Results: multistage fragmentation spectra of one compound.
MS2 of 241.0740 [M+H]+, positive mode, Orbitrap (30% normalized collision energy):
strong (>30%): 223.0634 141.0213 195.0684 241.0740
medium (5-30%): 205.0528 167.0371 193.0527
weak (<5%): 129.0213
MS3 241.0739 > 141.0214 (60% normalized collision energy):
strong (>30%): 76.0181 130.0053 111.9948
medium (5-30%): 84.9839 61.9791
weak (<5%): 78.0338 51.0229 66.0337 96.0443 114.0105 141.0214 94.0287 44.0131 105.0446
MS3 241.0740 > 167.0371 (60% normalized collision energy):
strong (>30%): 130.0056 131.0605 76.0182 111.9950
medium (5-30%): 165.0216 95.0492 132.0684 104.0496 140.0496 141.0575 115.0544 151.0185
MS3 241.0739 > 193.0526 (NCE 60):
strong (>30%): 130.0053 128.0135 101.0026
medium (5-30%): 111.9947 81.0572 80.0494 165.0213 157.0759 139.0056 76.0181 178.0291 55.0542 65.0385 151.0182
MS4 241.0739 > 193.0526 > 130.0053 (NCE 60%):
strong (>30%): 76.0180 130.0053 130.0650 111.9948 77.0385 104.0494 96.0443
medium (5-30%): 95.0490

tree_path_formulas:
C11H14ClN2O2+ -(C5H8O2)-> C6H6ClN2+
C11H14ClN2O2+ -(C3H6O2)-> C8H8ClN2+
C11H14ClN2O2+ -(CH4O2)-> C10H10ClN2+
1. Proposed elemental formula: C11H13ClN2O2
2. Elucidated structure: O=C(O)C1CCN(c2ccc(Cl)cn2)CC1
3. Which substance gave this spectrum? 1-(5-chloropyridin-2-yl)piperidine-4-carboxylic acid
